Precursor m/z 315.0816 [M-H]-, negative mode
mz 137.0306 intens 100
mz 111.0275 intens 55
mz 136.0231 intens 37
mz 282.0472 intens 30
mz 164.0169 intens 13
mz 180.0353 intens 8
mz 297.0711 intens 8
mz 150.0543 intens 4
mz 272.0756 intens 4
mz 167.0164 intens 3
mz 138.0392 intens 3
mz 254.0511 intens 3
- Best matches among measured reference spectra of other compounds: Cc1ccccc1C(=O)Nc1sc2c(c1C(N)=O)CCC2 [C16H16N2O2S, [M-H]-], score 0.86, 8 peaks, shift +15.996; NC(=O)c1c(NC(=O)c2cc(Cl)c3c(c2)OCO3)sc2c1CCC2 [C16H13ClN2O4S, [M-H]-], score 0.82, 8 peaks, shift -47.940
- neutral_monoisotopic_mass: 316.0882
- Anyone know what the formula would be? C16H16N2O3S
- Structure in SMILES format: COc1cccc(C(=O)Nc2sc3c(c2C(N)=O)CCC3)c1
- MS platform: Bruker timsTOF Pro 2
- Energy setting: 40 eV
- Collision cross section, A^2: 176.2
